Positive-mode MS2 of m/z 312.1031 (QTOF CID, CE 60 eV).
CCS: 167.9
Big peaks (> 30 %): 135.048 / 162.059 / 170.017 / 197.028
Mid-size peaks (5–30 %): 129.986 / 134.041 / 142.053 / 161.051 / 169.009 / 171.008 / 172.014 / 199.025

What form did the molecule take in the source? [M+H]+. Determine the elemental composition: C13H15ClFN5O. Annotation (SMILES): COC1CC(c2nncn2C)N(c2ncc(Cl)cc2F)C1.
